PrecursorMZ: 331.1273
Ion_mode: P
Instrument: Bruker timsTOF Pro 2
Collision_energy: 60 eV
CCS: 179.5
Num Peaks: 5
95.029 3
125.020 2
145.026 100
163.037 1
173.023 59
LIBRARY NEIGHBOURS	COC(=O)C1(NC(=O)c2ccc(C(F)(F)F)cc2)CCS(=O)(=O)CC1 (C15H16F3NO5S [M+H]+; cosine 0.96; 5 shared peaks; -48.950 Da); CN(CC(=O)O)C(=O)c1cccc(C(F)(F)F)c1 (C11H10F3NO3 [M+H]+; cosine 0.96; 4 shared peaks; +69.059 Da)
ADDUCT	[M+H]+
CANDIDATE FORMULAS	C18H19FN2OS (-0.6 ppm), C11H19N6O4P (-1.6 ppm), C15H17F3N2O3 (+2.7 ppm), C14H28Cl2O2S (+4.0 ppm); 66 CHNOPSFCl formulas within 10 ppm
FORMULA	C15H17F3N2O3
SMILES	O=C(CNC(=O)c1ccc(C(F)(F)F)cc1)NCC1CCOC1
